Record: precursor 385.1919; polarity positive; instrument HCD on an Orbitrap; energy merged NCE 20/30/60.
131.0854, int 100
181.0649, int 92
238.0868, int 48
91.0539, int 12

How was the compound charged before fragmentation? [M+H]+. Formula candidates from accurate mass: C18H24N8S (+0.4 ppm), C25H24N2O2 (+2.2 ppm), C17H25F5N2O2 (+2.6 ppm), C9H24F4N8O4 (-2.7 ppm), C12H26ClF5N6 (+4.8 ppm); 41 CHNOPSFCl formulas within 5 ppm. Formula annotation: C25H24N2O2. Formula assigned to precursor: C25H25N2O2+. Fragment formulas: 238.0868 C15H12NO2+; 181.0649 C13H9O+; 131.0854 C10H11+. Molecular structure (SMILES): O=C(CNC(=O)c1ccc(-c2ccccc2)cc1)NC1CCCc2ccccc21.
